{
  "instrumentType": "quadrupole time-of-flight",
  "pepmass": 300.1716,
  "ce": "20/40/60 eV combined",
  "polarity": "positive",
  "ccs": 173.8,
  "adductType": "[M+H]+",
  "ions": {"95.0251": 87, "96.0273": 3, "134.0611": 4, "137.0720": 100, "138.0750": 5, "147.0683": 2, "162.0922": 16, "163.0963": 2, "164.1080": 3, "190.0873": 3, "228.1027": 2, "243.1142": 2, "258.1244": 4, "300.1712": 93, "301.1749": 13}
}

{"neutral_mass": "299.1634", "precursor_ion": "C17H22N3O2+", "fragments": "162.0922 C10H12NO+, 137.0720 C7H9N2O+, 95.0251 C4H3N2O+", "formula": "C17H21N3O2", "rdbe": "9", "groups": "amide; benzene ring; pyrazole", "smiles": "CCCn1cc(C(=O)N2CC(C)Oc3cc(C)ccc32)cn1"}
